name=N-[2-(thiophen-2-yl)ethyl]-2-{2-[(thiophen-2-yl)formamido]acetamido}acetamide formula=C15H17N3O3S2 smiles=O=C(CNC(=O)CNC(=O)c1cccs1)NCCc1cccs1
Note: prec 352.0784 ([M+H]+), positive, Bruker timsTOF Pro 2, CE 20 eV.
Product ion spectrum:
#m/z intensità assegnazione
334.0675 20 C15H16N3O2S2+
187.0695 43
185.0747 999 C8H13N2OS+
168.0119 382 C7H6NO2S+
140.0173 61 C6H6NOS+
140.0125 23
130.0491 22
128.0536 157 C6H10NS+
111.0291 22
111.0257 67 C6H7S+
110.9897 57 C5H3OS+
75.0554 103 C2H7N2O+
CCS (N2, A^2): 185.3
